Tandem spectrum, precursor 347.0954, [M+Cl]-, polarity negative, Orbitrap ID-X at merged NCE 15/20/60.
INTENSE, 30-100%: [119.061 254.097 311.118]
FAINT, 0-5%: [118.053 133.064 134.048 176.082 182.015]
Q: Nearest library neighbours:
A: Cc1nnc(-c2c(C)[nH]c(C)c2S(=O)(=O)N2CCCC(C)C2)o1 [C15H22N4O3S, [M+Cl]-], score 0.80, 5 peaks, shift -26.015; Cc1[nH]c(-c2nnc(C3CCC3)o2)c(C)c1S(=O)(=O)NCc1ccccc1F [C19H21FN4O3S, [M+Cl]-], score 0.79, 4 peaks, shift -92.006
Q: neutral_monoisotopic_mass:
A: 312.1256
Q: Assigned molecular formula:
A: C13H20N4O3S
Q: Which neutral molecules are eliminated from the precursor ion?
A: ClH (hydrogen chloride) to 311.118
Q: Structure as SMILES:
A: N(C(C)CC)S(=O)(=O)c1c(C)[nH]c(C)c1-c1nnc(C)o1
Q: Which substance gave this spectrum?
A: N-(BUTAN-2-YL)-2,5-DIMETHYL-4-(5-METHYL-1,3,4-OXADIAZOL-2-YL)-1H-PYRROLE-3-SULFONAMIDE
